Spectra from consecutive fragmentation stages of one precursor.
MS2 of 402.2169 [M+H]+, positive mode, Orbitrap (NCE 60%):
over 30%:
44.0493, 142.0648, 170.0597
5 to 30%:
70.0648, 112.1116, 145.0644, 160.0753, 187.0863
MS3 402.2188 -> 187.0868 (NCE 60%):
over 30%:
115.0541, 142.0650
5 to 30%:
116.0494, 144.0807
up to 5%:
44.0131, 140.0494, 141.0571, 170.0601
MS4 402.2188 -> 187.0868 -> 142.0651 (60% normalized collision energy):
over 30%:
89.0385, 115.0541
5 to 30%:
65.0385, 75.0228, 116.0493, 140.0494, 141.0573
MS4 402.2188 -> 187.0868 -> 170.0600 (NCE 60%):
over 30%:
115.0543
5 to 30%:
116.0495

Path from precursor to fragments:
C25H28N3O2+ -(C14H17NO)-> C11H11N2O+ -(CH3NO)-> C10H8N+
C25H28N3O2+ -(C14H17NO)-> C11H11N2O+ -(H3N)-> C11H8NO+
1. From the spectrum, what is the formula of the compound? C25H27N3O2
2. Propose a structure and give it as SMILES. Cc1nc2ccccc2cc1C(=O)NC1CC2(CCN(C)CC2)Oc2ccccc21
